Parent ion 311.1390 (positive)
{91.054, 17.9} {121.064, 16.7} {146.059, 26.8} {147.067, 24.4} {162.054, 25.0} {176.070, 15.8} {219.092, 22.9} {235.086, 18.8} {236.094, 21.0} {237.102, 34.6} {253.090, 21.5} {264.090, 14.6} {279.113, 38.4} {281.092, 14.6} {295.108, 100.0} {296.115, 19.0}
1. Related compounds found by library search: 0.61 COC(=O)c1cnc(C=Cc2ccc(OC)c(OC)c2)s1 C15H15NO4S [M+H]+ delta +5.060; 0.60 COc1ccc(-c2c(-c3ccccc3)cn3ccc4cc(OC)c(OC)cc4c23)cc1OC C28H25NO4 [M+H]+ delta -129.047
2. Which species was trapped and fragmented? [M+H]+
3. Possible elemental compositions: C18H18N2O3 (-0.1 ppm), C9H20FN6O3P (-0.4 ppm), C12H24Cl2N4O (-3.2 ppm); 20 CHNOPSFCl formulas within 5 ppm
4. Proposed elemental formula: C18H18N2O3
5. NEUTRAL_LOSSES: CH3 (a methyl radical) to 296.115; CH4O (methanol) to 279.113
6. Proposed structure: COc1ccc(-c2n[nH]c(C)c2-c2ccccc2OC)c(O)c1
7. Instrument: Orbitrap ID-X
8. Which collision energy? NCE 60
